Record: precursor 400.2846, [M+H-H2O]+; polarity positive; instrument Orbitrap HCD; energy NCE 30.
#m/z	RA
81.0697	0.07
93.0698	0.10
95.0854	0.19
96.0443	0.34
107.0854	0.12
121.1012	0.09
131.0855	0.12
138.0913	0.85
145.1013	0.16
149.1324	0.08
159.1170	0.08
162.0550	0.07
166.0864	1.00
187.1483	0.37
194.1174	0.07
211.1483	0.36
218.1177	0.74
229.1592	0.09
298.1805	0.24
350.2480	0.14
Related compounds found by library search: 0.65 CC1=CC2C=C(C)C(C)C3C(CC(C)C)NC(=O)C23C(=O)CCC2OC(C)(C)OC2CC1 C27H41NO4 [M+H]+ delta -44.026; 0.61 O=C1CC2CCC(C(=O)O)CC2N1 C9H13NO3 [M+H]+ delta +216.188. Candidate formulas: C25H39NO4 (0.0 ppm), C23H41F2NOS (+0.5 ppm), C26H40FNS (+3.2 ppm); 14 CHNOPSFCl formulas within 5 ppm. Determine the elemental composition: C25H39NO4. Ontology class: Organoheterocyclic compounds > Isoindoles and derivatives > Isoindolines. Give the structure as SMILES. COC1CC(=O)C23C(=O)NC(CC(C)C)C2C(C)C(C)=CC3C=C(C)CCCC1O.
